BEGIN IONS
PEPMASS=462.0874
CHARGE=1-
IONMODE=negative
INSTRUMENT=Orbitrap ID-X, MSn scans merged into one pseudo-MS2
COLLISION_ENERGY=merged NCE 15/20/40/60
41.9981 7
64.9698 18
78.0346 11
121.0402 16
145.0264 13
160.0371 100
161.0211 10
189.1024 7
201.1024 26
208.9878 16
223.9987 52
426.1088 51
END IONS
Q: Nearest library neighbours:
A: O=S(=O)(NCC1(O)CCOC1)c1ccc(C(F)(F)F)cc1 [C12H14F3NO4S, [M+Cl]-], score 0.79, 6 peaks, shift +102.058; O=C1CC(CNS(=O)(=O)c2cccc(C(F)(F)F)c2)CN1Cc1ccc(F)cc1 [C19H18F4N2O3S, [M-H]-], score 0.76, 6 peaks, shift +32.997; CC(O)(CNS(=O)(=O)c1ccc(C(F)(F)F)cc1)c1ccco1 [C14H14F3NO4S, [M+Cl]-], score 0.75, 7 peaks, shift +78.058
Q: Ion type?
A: [M+Cl]-
Q: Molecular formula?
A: C19H20F3N3O3S
Q: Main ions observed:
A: 426.1088 C19H19F3N3O3S-, 201.1024 C12H13N2O-, 64.9698 HO2S-
Q: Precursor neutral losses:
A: ClH (hydrogen chloride) to 426.1088
Q: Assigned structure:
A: O=C(c1ccncc1)N1CCC(CNS(=O)(=O)c2ccc(C(F)(F)F)cc2)CC1
